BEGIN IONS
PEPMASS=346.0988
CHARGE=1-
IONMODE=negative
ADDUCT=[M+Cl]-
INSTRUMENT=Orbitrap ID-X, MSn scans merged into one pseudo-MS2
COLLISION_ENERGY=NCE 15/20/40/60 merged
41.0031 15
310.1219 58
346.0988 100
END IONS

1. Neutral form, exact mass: 311.1304
2. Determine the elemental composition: C14H21N3O3S
3. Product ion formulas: 310.1219 C14H20N3O3S-, 41.0031 C2HO-
4. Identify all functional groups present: amide; tertiary amine; thioether; morpholine
5. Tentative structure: O=C(NCC1(N2CCOCC2)CCSCC1)c1ccno1
